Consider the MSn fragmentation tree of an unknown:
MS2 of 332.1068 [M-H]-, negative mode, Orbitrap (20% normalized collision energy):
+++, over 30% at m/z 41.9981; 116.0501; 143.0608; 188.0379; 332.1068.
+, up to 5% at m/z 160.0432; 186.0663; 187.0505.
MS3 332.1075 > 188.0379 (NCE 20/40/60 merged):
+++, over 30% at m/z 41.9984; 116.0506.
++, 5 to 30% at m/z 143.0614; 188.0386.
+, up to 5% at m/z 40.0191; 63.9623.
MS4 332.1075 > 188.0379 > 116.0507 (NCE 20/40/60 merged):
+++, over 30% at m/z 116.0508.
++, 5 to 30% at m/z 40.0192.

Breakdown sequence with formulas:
C16H18N3O3S- -(C9H8N2)-> C7H10NO3S-
Formula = C16H19N3O3S
Smiles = O=C(NCC1CCCS(=O)(=O)C1)c1ccnn1-c1ccccc1
